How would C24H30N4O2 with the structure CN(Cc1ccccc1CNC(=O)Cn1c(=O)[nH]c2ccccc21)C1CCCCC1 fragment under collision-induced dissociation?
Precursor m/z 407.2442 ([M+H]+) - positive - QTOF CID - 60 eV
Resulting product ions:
strong (>30%): 119.0608 [C7H7N2+] 120.0811 [C8H10N+] 147.0560 [C8H7N2O+]
medium (5-30%): 77.0386 [C6H5+] 91.0542 [C7H7+] 93.0700 [C7H9+] 105.0704 [C8H9+]
